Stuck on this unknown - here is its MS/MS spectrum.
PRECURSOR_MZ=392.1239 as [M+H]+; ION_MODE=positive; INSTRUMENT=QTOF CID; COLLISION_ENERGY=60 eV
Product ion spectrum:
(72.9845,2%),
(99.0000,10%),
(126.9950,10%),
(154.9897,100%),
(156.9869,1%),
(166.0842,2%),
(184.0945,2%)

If [M+H]+ is correct, the neutral compound is 392.1239 - 1.0073 = 391.1166 Da.
Accurate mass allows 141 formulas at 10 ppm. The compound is C18H21ClF3NO3 (+1.1 ppm, 7 rings plus double bonds).
Fragment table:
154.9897 C7H4ClO2+, loss of C11H18F3NO
126.9950 C6H4ClO+, loss of C12H18F3NO2
99.0000 C5H4Cl+, loss of C13H18F3NO3
Suggested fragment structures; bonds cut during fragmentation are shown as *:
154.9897 *Oc1ccc(C(*)=O)c(Cl)c1
126.9950 *Oc1ccc(*)c(Cl)c1
These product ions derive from O=C(c1ccc(OC2CCC2)cc1Cl)N1CCCC(O)(C(F)(F)F)CC1, molecular formula C18H21ClF3NO3.
